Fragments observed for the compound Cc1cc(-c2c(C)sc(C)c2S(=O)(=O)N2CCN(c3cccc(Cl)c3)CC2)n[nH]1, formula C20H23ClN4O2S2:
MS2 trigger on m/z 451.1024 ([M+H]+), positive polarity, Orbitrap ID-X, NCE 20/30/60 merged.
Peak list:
117.0574[2] "C8H7N+"
150.0373[6]
154.0418[47] "C8H9ClN+"
158.0839[2] "C10H10N2+"
164.0531[3]
167.9938[11] "C7H6NS2+"
173.0297[2] "C10H7NS+"
174.0374[3] "C10H8NS+"
176.0405[2] "C9H8N2S+"
182.0094[2] "C8H8NS2+"
186.0044[2] "C7H8NOS2+"
191.0639[17] "C10H11N2S+"
191.9938[4]
195.0684[7] "C10H12ClN2+"
196.0762[17]
197.0841[10] "C10H14ClN2+"
219.9888[4]
237.0153[2] "C10H9N2OS2+"
255.0254[100] "C10H11N2O2S2+"
451.1024[13] "C20H24ClN4O2S2+"
